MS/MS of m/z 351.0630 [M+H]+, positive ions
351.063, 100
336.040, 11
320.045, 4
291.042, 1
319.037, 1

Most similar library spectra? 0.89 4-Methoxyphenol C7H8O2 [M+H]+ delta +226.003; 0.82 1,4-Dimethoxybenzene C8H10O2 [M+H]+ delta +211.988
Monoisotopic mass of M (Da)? 350.0557
From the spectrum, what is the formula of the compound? C17H15ClO6
Precursor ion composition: C17H16ClO6+
Observed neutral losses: CH3 (a methyl radical) to 336.040
Groups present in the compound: ketone; methoxy; benzene ring; aryl chloride
Structure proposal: COC1=CC(=O)C=C(C)C12Oc1c(Cl)c(OC)cc(OC)c1C2=O
Proper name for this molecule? Dehydrogriseofulvin
Organism(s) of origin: Penicillium concentricum
Instrument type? Orbitrap ID-X
CE: 20% (normalized)
